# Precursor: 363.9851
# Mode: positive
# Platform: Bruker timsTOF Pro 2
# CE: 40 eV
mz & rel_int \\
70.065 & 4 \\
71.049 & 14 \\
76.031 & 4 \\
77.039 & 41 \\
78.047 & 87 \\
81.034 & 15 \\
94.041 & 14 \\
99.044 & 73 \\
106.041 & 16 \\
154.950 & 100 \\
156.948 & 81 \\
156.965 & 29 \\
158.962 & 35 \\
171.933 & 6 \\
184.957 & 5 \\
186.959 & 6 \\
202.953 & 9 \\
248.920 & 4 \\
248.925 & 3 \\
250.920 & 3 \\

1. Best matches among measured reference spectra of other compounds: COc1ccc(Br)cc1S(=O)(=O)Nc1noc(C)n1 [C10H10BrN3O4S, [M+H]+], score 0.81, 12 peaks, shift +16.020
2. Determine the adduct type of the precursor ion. [M+H]+
3. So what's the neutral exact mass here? 362.9776
4. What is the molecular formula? C12H14BrNO5S
5. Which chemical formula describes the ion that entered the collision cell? C12H15BrNO5S+
6. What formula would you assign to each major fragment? 156.965 C6H6Br+; 154.950 C6H4Br+; 99.044 C5H7O2+; 78.047 C6H6+; 77.039 C6H5+
7. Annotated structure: COc1ccc(Br)cc1S(=O)(=O)NC1CC(C(=O)O)C1
